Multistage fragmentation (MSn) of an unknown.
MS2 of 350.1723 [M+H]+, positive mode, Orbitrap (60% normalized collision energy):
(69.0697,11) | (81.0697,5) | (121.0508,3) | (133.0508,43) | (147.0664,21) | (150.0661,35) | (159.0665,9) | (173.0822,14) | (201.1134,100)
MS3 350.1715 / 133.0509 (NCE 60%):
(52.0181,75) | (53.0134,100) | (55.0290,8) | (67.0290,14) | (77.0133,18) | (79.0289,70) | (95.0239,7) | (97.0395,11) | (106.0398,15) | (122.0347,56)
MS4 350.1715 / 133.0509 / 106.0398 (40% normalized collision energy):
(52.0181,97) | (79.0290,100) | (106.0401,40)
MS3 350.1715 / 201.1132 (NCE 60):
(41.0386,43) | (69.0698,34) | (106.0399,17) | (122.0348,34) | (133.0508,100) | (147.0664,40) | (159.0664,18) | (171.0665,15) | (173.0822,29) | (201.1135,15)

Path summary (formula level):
C18H20N7O+, minus C12H15N3O gives C6H5N4+, minus CHN gives C5H4N3+
C18H20N7O+, minus C7H7N3O gives C11H13N4+
{"formula": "C18H19N7O", "smiles": "Cc1cn2nc(OCC3CCN(c4nccc(C#N)n4)CC3)ccc2n1", "name": "2-{4-[({2-methylimidazo[1,2-b]pyridazin-6-yl}oxy)methyl]piperidin-1-yl}pyrimidine-4-carbonitrile"}
